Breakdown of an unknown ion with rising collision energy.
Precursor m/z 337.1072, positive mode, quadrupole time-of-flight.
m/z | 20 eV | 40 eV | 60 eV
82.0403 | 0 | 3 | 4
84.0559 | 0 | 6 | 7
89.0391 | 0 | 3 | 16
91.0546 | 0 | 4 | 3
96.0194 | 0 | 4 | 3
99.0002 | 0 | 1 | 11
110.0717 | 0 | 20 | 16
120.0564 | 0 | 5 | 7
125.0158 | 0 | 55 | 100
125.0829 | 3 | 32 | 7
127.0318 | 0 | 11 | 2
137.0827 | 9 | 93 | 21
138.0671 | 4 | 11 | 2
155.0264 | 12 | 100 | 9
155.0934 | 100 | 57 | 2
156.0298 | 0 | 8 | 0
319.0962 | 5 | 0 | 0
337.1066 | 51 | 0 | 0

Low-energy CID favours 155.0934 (C6H11N4O+), whereas high-energy CID favours 125.0158 (C7H6Cl+).
ADDUCT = [M+H]+
FORMULA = C15H17ClN4O3
SMILES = COc1ccc(Cl)cc1CC(=O)NC1CCOC1c1ncn[nH]1
